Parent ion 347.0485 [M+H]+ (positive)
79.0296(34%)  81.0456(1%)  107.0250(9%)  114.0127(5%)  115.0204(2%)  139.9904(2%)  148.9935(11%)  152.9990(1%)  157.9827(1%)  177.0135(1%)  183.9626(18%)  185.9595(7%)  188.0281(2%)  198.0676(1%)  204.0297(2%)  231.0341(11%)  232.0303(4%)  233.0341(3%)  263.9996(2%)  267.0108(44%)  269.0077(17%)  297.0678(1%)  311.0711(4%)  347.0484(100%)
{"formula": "C14H11ClN6OS", "rdbe": "12", "groups": "amide; benzene ring; aryl chloride", "smiles": "Cn1cnnc1Sc1ccc(NC(=O)c2cnccn2)cc1Cl", "instrument": "Bruker timsTOF Pro 2", "collision_energy": "stepped 20/40/60 eV", "ccs": "181.9"}
